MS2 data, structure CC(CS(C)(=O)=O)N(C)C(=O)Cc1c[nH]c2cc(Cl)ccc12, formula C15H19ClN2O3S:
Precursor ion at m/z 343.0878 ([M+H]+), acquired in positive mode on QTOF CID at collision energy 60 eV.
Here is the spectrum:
164.0268[1000] <C9H7ClN+>
128.0501[413] <C9H6N+>
101.0388[112] <C8H5+>
95.0160[79] <C2H7O2S+>
102.0453[68]
72.0812[32] <C4H10N+>
77.0386[24] <C6H5+>
